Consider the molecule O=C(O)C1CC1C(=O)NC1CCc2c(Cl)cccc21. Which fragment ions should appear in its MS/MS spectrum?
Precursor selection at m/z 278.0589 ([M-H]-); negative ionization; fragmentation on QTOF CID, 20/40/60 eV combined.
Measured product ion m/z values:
84.046 55 C4H6NO-
149.016 100 C9H6Cl-
234.069 91 C13H13ClNO-
278.060 78 C14H13ClNO3-
